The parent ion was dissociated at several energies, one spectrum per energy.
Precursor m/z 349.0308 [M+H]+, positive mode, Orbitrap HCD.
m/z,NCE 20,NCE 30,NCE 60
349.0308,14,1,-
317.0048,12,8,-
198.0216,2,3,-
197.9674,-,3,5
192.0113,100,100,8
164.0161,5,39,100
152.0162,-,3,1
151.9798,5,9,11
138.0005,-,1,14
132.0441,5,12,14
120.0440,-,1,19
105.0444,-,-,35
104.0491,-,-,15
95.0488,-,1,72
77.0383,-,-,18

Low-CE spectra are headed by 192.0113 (C9H6NO2S+); high-CE spectra are headed by 164.0161 (C8H6NOS+).
Annotate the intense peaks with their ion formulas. 317.0048 C14H9N2O3S2+; 192.0113 C9H6NO2S+; 164.0161 C8H6NOS+; 151.9798 C6H2NO2S+; 138.0005 C6H4NOS+; 120.0440 C7H6NO+; 77.0383 C6H5+. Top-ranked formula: C15H12N2O4S2. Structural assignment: COC(=O)c1sccc1NC(=O)CSc1nc2ccccc2o1.
